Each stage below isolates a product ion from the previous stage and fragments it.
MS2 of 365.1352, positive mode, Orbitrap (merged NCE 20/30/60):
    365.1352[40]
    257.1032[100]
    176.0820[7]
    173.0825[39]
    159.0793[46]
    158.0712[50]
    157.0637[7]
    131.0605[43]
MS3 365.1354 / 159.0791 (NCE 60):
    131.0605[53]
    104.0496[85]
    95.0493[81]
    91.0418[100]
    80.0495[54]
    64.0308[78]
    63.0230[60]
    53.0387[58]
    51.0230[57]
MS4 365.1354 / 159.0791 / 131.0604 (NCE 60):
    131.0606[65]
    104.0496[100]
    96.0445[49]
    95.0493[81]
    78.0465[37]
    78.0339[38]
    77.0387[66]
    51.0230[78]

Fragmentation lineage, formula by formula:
C18H17N6O3+, minus C9H8N3O3 gives C9H9N3+, minus CH2N gives C8H7N2+
{"adduct": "[M+H]+", "formula": "C18H16N6O3", "smiles": "O=C(CCc1nc(-c2ccco2)no1)NCc1ccnc(-n2ccnc2)c1"}
